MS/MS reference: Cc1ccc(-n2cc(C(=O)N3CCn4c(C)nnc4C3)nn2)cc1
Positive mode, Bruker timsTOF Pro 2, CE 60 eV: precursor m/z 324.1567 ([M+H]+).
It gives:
	{160.0765, 216}
	{158.0614, 456}
	{144.0810, 263}
	{143.0733, 137}
	{137.0831, 274} C6H9N4+
	{130.0659, 988}
	{117.0588, 329}
	{115.0548, 107}
	{110.0719, 201} C5H8N3+
	{103.0548, 562}
	{91.0546, 999} C7H7+
	{77.0390, 226} C6H5+
